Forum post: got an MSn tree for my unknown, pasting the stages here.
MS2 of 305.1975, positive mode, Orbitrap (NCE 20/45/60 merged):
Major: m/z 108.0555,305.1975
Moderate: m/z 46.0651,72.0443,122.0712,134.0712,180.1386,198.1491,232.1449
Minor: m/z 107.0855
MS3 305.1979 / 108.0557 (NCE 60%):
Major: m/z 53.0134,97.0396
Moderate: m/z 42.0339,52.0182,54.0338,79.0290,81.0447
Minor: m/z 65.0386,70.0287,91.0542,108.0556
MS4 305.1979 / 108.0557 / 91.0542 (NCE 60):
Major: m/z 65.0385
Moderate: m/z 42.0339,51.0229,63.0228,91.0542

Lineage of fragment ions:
C16H25N4O2+, minus C11H19NO2 gives C5H6N3+
{"adduct": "[M+H]+", "formula": "C16H24N4O2", "smiles": "C(=O)(C1CCC(C2CCN(c3ncccn3)CC2)O1)N(C)C"}
